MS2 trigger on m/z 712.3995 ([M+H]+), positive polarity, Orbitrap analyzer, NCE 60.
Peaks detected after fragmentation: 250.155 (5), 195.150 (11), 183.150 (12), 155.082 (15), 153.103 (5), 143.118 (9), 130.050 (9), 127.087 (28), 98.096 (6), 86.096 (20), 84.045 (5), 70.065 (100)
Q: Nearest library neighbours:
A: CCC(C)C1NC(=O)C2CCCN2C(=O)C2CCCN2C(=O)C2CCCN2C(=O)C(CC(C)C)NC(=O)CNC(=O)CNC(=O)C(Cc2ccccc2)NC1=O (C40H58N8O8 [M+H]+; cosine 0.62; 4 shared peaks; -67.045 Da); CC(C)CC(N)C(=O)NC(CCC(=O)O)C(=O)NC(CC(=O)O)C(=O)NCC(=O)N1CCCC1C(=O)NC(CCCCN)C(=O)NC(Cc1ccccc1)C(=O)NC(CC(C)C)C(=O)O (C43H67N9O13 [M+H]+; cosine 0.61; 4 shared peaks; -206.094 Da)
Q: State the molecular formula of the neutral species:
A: C31H53N9O10
Q: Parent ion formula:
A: C31H54N9O10+
Q: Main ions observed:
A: 183.150 C10H19N2O+, 155.082 C7H11N2O2+, 127.087 C6H11N2O+, 86.096 C5H12N+, 70.065 C4H8N+
Q: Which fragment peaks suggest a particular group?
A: 86.096 = leucine/isoleucine immonium, 70.065 = pyrrolinium (proline/pyrrolidine immonium)
Q: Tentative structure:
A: CCC(C)C(NC(=O)CNC(=O)C(CC(C)C)NC(=O)C1CCCN1C(=O)CN)C(=O)NC(C)C(=O)NCC(=O)NC(CCC(N)=O)C(=O)O
Q: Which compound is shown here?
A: Gplgiagq
